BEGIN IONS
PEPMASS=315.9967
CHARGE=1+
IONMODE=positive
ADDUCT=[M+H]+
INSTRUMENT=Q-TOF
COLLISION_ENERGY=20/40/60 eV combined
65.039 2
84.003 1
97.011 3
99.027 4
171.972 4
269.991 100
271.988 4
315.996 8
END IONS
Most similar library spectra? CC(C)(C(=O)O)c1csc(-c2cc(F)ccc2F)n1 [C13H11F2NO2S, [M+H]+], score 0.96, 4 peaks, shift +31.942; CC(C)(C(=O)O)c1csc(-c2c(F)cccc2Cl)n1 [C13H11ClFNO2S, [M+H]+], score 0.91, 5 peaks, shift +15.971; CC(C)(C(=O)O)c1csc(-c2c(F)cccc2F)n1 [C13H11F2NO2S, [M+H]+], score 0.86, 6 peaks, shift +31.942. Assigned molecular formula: C13H11Cl2NO2S. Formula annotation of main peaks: 269.991 C12H10Cl2NS+. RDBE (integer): 8. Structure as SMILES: CC(C)(C(=O)O)c1csc(-c2c(Cl)cccc2Cl)n1.
